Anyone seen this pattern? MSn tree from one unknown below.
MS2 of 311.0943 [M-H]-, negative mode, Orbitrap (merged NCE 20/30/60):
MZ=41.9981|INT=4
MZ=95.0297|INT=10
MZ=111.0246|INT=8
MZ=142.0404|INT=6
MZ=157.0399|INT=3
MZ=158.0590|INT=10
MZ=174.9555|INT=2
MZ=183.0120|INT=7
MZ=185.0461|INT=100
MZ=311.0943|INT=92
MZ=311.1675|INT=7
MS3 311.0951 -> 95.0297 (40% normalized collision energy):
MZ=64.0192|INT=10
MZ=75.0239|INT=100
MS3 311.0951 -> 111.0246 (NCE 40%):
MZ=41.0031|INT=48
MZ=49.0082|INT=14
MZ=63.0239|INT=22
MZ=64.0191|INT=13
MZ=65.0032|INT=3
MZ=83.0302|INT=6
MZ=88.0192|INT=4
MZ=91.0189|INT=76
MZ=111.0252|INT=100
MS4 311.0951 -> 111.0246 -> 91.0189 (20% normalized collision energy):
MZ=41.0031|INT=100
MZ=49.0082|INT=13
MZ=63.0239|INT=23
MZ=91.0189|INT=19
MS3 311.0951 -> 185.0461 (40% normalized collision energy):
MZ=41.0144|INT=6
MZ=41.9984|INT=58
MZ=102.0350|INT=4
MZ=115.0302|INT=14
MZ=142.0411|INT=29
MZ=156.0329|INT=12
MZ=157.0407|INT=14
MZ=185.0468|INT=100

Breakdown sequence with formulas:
C16H12FN4O2- -(C10H8N4O2)-> C6H4F-
C16H12FN4O2- -(C10H8N4O)-> C6H4FO- -(FH)-> C6H3O-
C16H12FN4O2- -(C7H7FO)-> C9H5N4O-
FORMULA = C16H13FN4O2
SMILES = COc1ccc(F)cc1C(=O)Nc1cccc(-c2ncn[nH]2)c1
